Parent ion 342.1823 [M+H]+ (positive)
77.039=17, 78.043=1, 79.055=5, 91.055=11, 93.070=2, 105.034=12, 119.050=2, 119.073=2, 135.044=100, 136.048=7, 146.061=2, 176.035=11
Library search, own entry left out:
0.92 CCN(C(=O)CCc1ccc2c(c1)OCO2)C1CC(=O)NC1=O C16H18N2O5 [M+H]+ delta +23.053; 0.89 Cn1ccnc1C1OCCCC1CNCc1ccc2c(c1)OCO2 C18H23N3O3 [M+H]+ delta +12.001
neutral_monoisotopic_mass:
341.1739
Provide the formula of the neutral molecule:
C19H23N3O3
Major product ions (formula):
176.035 C9H6NO3+, 135.044 C8H7O2+, 105.034 C7H5O+, 91.055 C7H7+, 79.055 C6H7+, 77.039 C6H5+
To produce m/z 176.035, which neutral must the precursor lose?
C10H18N2
Proposed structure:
CN(C)Cc1ccc(CNC(=O)NCc2ccc3c(c2)OCO3)cc1
Which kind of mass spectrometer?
Bruker timsTOF Pro 2
Which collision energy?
60 eV
CCS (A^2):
173.4
